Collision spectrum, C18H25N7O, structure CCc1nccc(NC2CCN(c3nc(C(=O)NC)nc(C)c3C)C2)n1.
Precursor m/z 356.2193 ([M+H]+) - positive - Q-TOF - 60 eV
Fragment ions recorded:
+++ (30-100%): 148.0879 176.1190. ++ (5-30%): 93.0466 105.0453 106.0656 107.0614 117.0580 122.0731 133.0644 133.0772 134.0730 146.0730 147.0924 157.0770 174.1035 175.1003.
Collision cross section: 190.2
